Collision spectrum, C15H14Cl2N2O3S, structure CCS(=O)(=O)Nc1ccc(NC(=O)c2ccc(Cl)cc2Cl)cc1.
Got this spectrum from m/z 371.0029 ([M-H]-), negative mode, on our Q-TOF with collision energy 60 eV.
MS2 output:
63.9632[10] <O2S->; 93.0016[28] <C2H5O2S->; 133.0403[10] <C7H5N2O->; 180.0297[32]
215.0163[12]; 216.0098[100]; 229.0680[4]; 242.0241[14]
242.0272[31]
CCS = 183.3
